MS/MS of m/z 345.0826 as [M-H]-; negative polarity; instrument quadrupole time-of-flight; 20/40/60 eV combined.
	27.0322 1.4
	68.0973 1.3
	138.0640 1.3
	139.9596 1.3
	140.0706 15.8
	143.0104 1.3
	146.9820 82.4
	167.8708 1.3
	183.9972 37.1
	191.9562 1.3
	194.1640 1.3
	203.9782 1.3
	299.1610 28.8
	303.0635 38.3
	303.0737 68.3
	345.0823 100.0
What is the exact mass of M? 346.0896
From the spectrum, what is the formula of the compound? C15H17ClF2N2O3
Note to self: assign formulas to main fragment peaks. 303.0737 C13H14ClF2N2O2-, 183.9972 C8H4ClFNO-, 146.9820 C6H2ClF2-, 140.0706 C7H10NO2-
Detected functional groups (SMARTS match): amide; alcohol; benzene ring; piperidine; aryl fluoride; aryl chloride
Structural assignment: CC(=O)N1CCCC(O)(C(=O)NCc2cc(F)c(Cl)cc2F)C1
